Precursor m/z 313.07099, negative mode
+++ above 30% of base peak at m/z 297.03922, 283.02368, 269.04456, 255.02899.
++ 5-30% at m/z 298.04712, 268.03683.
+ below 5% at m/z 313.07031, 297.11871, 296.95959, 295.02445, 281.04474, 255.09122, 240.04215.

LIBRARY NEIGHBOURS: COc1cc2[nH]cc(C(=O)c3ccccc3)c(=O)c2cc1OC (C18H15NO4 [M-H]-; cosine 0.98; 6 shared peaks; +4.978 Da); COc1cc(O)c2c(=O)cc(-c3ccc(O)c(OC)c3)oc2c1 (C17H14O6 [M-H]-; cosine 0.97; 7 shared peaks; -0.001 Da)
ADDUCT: [M-H]-
CANDIDATE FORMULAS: C12H15ClN4O4 (+0.3 ppm), C11H7FN10O (-1.8 ppm), C9H15F5O6 (-2.0 ppm), C17H14O6 (-2.5 ppm); 35 CHNOPSFCl formulas within 5 ppm
FORMULA: C17H14O6
PRECURSOR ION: C17H13O6-
FRAGMENTS: 298.04712 C16H10O6-, 297.03922 C16H9O6-, 283.02368 C15H7O6-, 281.04474 C16H9O5-, 269.04456 C15H9O5-, 268.03683 C15H8O5-, 255.02899 C14H7O5-
RDBE: 11
CLASS: O-methylated flavonoids
NP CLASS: Shikimates and Phenylpropanoids; Flavonoids; Flavones
GROUPS: phenol; methoxy; benzene ring
SMILES: COc1ccc(-c2cc(=O)c3c(O)cc(O)cc3o2)cc1OC
NAME: 4'-METHYLCHRYSOERIOL
INSTRUMENT: Orbitrap ID-X
COLLISION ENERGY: NCE 45%
